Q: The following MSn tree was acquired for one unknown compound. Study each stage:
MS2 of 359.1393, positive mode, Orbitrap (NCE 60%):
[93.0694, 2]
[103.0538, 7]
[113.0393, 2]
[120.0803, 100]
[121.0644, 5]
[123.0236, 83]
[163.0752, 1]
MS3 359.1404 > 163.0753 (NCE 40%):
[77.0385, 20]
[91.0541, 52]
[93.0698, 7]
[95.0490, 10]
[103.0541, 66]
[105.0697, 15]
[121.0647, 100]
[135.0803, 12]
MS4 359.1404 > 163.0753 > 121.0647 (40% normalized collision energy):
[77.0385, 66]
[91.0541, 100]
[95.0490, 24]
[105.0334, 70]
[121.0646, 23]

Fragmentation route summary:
C19H20FN2O4+ -(C9H9FN2O2)-> C10H11O2+ -(C2H2O)-> C8H9O+
1. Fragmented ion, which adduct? [M+H]+
2. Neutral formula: C19H19FN2O4
3. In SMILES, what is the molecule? COC(=O)C(Cc1ccccc1)NC(=O)CNC(=O)c1ccc(F)cc1
